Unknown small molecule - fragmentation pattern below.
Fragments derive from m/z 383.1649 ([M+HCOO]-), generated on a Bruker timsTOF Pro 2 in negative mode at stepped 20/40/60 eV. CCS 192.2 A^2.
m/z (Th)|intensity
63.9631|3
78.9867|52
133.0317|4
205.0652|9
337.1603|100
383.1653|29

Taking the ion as [M+HCOO]-, the neutral mass is 383.1649 - 44.9982 = 338.1667 Da.
Of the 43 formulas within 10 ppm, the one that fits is C17H26N2O3S (+0.8 ppm, RDBE 6).
Annotated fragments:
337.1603 C17H25N2O3S-, loss of formic acid from the adduct (CH2O2)
205.0652 C7H13N2O3S-, loss of C11H14O2
133.0317 C5H9O2S-, loss of C13H18N2O3
78.9867 CH3O2S-, loss of C17H24N2O3
63.9631 O2S-, loss of C18H27N2O3
Cleavage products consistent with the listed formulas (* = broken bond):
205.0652 *NC(=O)NCC1(S(C)(=O)=O)CCC1
133.0317 *C1(S(C)(=O)=O)CCC1
78.9867 *S(C)(=O)=O
The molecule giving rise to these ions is CC(NC(=O)NCC1(S(C)(=O)=O)CCC1)C(C)c1ccccc1 (C17H26N2O3S).
